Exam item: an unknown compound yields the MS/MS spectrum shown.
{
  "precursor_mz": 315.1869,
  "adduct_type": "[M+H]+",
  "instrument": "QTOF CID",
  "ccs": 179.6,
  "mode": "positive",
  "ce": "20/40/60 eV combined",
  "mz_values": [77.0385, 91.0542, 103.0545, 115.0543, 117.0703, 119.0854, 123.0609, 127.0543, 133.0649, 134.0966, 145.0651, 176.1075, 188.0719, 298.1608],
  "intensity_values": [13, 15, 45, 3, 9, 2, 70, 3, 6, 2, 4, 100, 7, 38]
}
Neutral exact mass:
314.1794
What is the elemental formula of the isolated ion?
C19H24FN2O+
Propose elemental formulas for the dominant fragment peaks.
298.1608 C19H21FNO+; 176.1075 C11H14NO+; 123.0609 C8H8F+; 103.0545 C8H7+; 91.0542 C7H7+
m/z 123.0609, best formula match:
C8H8F+
Characteristic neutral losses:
H3N (ammonia) to 298.1608
Characteristic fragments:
91.0542 = benzyl/tropylium; 77.0385 = phenyl
Assigned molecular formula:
C19H23FN2O
Determine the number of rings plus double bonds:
9
Detected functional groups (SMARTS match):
amide; primary amine; benzene ring; aryl fluoride
Proposed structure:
CC(c1ccc(F)cc1)N(C)C(=O)CCC(N)c1ccccc1
